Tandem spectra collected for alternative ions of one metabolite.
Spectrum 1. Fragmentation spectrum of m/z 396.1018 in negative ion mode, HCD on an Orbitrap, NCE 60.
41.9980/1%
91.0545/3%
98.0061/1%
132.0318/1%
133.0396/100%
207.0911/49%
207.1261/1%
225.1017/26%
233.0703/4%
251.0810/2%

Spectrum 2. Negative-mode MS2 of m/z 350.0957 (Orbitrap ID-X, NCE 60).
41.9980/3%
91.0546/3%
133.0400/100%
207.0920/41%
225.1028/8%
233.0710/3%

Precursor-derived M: 351.1036 from 396.1018 as [M+HCOO]-; 351.1030 from 350.0957 as [M-H]-.
Which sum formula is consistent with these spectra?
C19H17N3O2S
Write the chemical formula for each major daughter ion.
from the [M-H]- precursor, 225.1028 C14H13N2O-; 207.0920 C14H11N2-; 133.0400 C7H5N2O-
In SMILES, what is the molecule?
Cc1ccccc1C(=O)Nc1ccccc1NC(=O)Nc1cccs1
